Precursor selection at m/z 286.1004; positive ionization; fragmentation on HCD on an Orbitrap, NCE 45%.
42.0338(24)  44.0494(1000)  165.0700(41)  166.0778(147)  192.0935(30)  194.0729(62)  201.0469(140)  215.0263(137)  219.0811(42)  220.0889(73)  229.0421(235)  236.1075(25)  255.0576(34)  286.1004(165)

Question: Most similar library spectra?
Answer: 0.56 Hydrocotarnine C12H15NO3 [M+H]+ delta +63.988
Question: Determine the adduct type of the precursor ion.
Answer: [M+H]+
Question: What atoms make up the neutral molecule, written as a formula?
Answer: C17H16ClNO
Question: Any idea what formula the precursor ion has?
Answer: C17H17ClNO+
Question: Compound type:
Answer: Dibenzoxepines
Question: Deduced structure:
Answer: CN1CC2c3ccccc3Oc3ccc(Cl)cc3C2C1
Question: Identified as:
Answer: Asenapine
